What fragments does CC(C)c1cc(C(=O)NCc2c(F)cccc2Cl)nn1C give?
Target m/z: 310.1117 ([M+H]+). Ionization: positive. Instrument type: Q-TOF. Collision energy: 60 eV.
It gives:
HIGH, above 30% of base peak: 108.069 136.064 151.087 [C8H11N2O+]. MID, 5-30%: 81.045 93.046 107.030 [C7H4F+] 107.061 143.006 [C7H5ClF+]. LOW, below 5%: 80.050 81.058 82.066 96.082 108.037 [C7H5F+] 116.991.
